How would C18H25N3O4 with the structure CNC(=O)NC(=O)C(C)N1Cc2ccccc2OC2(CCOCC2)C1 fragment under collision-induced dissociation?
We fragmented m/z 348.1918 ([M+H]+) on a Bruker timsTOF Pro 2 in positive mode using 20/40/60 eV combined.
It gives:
> m/z 97.065 intensidad 13 C6H9O+
> m/z 107.050 intensidad 24 C7H7O+
> m/z 140.108 intensidad 21 C8H14NO+
> m/z 185.129 intensidad 7 C9H17N2O2+
> m/z 211.108 intensidad 31 C10H15N2O3+
> m/z 246.150 intensidad 8 C15H20NO2+
> m/z 317.150 intensidad 100 C17H21N2O4+
> m/z 348.192 intensidad 9 C18H26N3O4+
